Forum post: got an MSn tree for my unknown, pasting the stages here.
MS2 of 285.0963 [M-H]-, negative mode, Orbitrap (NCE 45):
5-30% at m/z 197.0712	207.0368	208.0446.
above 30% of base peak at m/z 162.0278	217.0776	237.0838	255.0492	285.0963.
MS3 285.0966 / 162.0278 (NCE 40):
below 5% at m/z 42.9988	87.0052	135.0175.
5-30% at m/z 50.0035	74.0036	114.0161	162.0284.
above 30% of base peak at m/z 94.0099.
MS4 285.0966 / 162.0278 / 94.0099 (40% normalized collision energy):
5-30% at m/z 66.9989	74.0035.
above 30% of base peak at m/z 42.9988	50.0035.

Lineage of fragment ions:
C12H12F3N4O-, minus C7H9NO gives C5H3F3N3-
formula: C12H13F3N4O
smiles: CCC(C)C1=NN(c2ccc(C(F)(F)F)nn2)C(=O)C1
